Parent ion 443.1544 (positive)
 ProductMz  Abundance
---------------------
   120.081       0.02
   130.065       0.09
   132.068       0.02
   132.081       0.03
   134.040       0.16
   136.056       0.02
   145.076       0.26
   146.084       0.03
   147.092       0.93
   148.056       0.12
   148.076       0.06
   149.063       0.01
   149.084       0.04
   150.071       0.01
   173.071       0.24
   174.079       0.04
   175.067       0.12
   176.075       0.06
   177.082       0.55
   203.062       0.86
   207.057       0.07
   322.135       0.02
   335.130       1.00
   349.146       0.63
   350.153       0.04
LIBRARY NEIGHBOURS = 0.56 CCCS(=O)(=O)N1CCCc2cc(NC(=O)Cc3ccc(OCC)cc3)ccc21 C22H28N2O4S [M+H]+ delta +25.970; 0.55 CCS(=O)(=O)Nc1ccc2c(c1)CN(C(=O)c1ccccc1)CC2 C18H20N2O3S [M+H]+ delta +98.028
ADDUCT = [M+H]+
FORMULA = C22H23FN4O3S
FRAGMENTS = 349.146 C20H18FN4O+, 335.130 C19H16FN4O+, 203.062 C11H8FN2O+, 177.082 C10H10FN2+, 147.092 C9H11N2+
RDBE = 13
GROUPS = amide, aniline nitrogen, sulfonamide, benzene ring, pyrazole, aryl fluoride
SMILES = C1Cc2cc(NC(=O)c3cc(-c4ccc(F)cc4)nn3C)ccc2N(S(=O)(=O)CC)C1
INSTRUMENT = Orbitrap ID-X
COLLISION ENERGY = NCE 60
